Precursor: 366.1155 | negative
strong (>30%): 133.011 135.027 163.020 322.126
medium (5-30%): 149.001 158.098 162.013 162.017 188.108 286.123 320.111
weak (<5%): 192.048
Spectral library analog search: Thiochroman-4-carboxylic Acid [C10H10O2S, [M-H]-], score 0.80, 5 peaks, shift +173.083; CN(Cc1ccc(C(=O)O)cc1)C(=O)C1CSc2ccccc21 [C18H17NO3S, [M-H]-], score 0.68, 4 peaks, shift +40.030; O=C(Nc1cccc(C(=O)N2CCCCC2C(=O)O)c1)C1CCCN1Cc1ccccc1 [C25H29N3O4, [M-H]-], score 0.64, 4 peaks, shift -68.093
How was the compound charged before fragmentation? [M-H]-
What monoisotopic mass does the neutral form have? 367.1242
Formula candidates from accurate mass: C19H20F3NOS (+2.7 ppm), C21H21NO3S (-3.9 ppm), C16H18F5NO3 (+5.7 ppm), C10H18FN7O7 (-6.5 ppm); 96 CHNOPSFCl formulas within 10 ppm
So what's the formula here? C21H21NO3S
Assign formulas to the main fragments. 322.126 C20H20NOS-; 135.027 C8H7S-; 133.011 C8H5S-
What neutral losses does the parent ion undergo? CO2 (carbon dioxide) to 322.126
In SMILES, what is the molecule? O=C(C1CSc2ccccc21)N1CCC(C(=O)O)(c2ccccc2)CC1
Instrument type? Bruker timsTOF Pro 2
Which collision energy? 40 eV
CCS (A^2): 205.8
